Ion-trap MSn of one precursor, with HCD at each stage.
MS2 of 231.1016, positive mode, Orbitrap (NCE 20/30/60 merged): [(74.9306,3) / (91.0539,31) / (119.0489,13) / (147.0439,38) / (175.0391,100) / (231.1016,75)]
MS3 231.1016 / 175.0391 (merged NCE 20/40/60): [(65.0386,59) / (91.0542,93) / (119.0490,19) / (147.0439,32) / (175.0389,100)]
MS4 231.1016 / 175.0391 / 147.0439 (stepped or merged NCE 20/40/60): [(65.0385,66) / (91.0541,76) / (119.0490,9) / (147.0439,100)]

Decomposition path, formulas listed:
C14H15O3+, minus C4H8 gives C10H7O3+, minus CO gives C9H7O2+
Identify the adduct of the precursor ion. [M+H]+
Proposed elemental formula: C14H14O3
Can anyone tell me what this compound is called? Dihydroseselin
Deduced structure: c1cc2ccc3c(c2oc1=O)CCC(C)(C)O3
